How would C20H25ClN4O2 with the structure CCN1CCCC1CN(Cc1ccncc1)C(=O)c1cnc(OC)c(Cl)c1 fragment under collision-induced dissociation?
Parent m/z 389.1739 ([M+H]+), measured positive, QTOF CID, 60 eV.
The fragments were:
> 30 %: [170.0006	112.1127	84.0815	142.0058]
5–30 %: [107.0609	114.0110	72.9847	98.0970	126.9824	128.9744	80.0501	87.0003]
